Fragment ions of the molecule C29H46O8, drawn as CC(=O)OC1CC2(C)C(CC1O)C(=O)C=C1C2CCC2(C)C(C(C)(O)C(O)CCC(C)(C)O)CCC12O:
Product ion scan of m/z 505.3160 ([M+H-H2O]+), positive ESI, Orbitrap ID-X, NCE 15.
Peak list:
127.111 = 7 (C8H15O+), 143.106 = 9 (C8H15O2+), 343.190 = 100 (C21H27O4+), 345.206 = 17 (C21H29O4+), 371.221 = 7 (C23H31O4+), 451.283 = 24 (C29H39O4+), 469.294 = 42 (C29H41O5+), 505.315 = 21 (C29H45O7+)
